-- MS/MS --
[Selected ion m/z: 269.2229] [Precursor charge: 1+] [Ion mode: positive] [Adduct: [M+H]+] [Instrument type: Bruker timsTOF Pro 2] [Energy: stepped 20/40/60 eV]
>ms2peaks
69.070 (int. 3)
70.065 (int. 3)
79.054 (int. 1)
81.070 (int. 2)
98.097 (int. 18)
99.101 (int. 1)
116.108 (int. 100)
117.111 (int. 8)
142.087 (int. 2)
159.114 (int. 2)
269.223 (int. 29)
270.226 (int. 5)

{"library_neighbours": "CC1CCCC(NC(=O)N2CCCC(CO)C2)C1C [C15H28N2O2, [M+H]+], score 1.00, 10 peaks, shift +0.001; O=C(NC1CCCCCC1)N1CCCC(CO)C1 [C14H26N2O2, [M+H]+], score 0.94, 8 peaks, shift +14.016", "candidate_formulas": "C15H28N2O2 (+2.0 ppm), C8H25FN8O (+7.8 ppm)", "formula": "C15H28N2O2", "smiles": "C(=O)(NC1CCCCCCC1)N1CCCC(CO)C1"}
